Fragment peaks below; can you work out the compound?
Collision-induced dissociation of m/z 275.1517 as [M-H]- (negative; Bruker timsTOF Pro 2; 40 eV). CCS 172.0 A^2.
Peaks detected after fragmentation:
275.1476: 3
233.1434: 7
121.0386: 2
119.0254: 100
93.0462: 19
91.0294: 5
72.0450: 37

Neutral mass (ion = [M-H]-): 275.1517 + 1.0073 = 276.1590 Da.
8 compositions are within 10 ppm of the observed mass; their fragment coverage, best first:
C14H20N4O2 +1.3 ppm, 96%
C11H21FN4O3 -2.9 ppm, 92%
C9H21ClN8 +4.4 ppm, 92%
C12H25N2O3P -4.7 ppm, 92%
Most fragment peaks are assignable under C14H20N4O2, so it is kept (+1.3 ppm, RDBE 7).
The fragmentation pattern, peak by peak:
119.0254 C6H3N2O-, loss of C8H16N2O
93.0462 C5H5N2-, loss of C9H14N2O2
91.0294 C5H3N2-, loss of C9H16N2O2
72.0450 C3H6NO-, loss of C11H13N3O
Identity: 4-(N-methylacetamido)-N-(pyridin-4-yl)piperidine-1-carboxamide, C14H20N4O2, structure CC(=O)N(C)C1CCN(C(=O)Nc2ccncc2)CC1.
